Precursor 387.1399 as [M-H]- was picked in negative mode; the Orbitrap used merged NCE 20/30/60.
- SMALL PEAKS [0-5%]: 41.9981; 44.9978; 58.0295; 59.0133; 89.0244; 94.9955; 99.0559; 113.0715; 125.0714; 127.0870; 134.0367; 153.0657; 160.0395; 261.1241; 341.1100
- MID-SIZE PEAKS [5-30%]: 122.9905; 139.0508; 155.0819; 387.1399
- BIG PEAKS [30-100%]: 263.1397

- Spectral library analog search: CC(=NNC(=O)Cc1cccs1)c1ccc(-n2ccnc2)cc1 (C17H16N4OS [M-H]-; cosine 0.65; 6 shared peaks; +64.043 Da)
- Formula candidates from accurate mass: C10H25FN8O3S2 (-0.9 ppm), C16H30ClFO5S (-3.8 ppm), C20H24N2O4S (+3.9 ppm), C20H25ClN4S (-4.3 ppm); 62 CHNOPSFCl formulas within 5 ppm
- Formula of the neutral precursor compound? C20H24N2O4S
- Major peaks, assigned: 263.1397 C14H19N2O3-; 155.0819 C7H11N2O2-; 139.0508 C6H7N2O2-; 127.0870 C6H11N2O-; 122.9905 C6H3OS-
- Translate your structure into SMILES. COc1ccc(C(O)CNC(=O)C2CCCN2C(=O)Cc2cccs2)cc1
